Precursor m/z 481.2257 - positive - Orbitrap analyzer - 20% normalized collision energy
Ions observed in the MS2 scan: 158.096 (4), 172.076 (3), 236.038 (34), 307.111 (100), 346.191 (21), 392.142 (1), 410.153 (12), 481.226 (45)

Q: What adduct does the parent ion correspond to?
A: [M+H]+
Q: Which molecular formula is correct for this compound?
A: C26H32N4O3S
Q: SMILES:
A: Cc1ccc2[nH]cc(CCNC(=O)c3ccc(N4CCCC4)c(S(=O)(=O)N4CCCC4)c3)c2c1
Q: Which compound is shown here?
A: N-[2-(5-METHYL-1H-INDOL-3-YL)ETHYL]-4-(PYRROLIDIN-1-YL)-3-(PYRROLIDINE-1-SULFONYL)BENZAMIDE
